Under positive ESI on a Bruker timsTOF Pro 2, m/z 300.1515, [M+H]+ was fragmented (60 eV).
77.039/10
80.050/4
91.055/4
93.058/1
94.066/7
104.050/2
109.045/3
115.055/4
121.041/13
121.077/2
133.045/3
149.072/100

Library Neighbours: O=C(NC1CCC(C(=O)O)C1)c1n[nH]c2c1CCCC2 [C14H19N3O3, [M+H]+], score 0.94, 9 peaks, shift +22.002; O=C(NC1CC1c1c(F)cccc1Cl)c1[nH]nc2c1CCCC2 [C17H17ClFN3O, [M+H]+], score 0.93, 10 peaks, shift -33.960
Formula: C17H18FN3O
Precursor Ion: C17H19FN3O+
Fragments: 149.072 C8H9N2O+; 121.041 C6H5N2O+; 91.055 C7H7+
Smiles: O=C(NC1CC1c1cccc(F)c1)c1[nH]nc2c1CCCC2
Name: N-[(1R,2S)-2-(3-fluorophenyl)cyclopropyl]-4,5,6,7-tetrahydro-2H-indazole-3-carboxamide
